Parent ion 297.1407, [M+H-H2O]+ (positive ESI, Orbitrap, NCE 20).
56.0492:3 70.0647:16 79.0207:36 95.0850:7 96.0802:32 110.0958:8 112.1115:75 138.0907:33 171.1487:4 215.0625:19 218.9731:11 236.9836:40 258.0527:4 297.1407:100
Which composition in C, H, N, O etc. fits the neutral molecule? C15H20F2N2O3. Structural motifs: alcohol, methoxy, urea, benzene ring, piperidine, aryl fluoride. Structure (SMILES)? CCC1(O)CCN(C(=O)Nc2cc(F)c(F)cc2OC)CC1.
